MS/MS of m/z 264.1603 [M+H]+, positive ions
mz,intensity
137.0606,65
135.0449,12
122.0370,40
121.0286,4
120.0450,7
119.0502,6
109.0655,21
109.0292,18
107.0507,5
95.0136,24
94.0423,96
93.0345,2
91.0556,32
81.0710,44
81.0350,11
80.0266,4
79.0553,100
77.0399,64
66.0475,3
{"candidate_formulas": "C8H21N7OS (+0.7 ppm), C15H21NO3 (+3.3 ppm), C9H22N5O2P (+7.3 ppm); 9 CHNOPSFCl formulas within 10 ppm", "formula": "C15H21NO3", "fragments": "137.0606 C8H9O2+, 122.0370 C7H6O2+, 95.0136 C5H3O2+, 94.0423 C6H6O+, 91.0556 C7H7+, 81.0710 C6H9+, 79.0553 C6H7+, 77.0399 C6H5+", "smiles": "O1CCC(C2CN(C(=O)c3ccoc3C(C)C)C2)C1", "name": "3-(oxolan-3-yl)-1-[2-(propan-2-yl)furan-3-carbonyl]azetidine", "instrument": "Bruker timsTOF Pro 2", "collision_energy": "60 eV", "ccs": "162.9"}
